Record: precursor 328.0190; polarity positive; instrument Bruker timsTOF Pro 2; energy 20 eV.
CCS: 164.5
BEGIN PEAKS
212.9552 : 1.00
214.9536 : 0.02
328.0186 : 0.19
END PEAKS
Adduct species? [M+H]+
Molecular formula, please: C13H14BrNO4
Calculated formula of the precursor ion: C13H15BrNO4+
Structure, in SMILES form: COc1cc(Br)ccc1C(=O)N1CCC(C(=O)O)C1
